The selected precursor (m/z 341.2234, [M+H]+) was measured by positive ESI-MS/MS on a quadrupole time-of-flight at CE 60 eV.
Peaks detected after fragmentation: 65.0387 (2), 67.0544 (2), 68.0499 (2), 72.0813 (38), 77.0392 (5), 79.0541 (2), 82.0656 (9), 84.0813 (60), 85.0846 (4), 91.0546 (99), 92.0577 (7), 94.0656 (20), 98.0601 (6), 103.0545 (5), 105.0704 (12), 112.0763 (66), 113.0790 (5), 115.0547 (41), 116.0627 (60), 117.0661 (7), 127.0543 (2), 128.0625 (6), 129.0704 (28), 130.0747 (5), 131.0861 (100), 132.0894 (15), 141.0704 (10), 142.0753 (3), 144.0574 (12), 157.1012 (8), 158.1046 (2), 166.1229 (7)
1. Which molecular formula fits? C21H28N2O2
2. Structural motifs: amide, benzene ring, piperidine, pyrrolidine
3. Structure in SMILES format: Cc1ccc(C=CCC(=O)N2CCC(C(=O)N3CCCC3)CC2)cc1
